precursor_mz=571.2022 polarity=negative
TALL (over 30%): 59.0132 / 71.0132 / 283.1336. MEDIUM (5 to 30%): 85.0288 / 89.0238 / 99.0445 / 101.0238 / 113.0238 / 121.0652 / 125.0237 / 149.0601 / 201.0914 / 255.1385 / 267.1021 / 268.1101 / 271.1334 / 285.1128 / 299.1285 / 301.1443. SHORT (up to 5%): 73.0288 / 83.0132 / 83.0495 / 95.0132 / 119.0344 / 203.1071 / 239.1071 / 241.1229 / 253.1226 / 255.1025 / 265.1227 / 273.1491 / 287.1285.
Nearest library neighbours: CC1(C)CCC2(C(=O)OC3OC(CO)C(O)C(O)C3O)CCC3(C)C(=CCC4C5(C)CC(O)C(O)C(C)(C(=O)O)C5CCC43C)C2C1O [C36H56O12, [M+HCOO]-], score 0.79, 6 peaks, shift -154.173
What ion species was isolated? [M-H]-
Which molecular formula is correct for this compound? C26H36O14
Top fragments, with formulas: 283.1336 C18H19O3-; 267.1021 C17H15O3-; 125.0237 C6H5O3-; 113.0238 C5H5O3-; 101.0238 C4H5O3-; 89.0238 C3H5O3-; 71.0132 C3H3O2-; 59.0132 C2H3O2-
What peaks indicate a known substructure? 113.0238 = hexuronic-acid or hexose ring fragment; 59.0132 = acetate or sugar cross-ring ion
To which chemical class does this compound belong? Lipids and lipid-like molecules > Prenol lipids
Output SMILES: C=C1C(O)C2(O)OCC34C(CC5C(C)=CC(OC6OC(CO)C(O)C(O)C6O)C(O)C5(C)C23)OC(=O)C(O)C14O
Substance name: Eurycomanol 2-O-
Genus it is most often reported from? Eurycoma
MS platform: Orbitrap ID-X
Which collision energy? 60% (normalized)
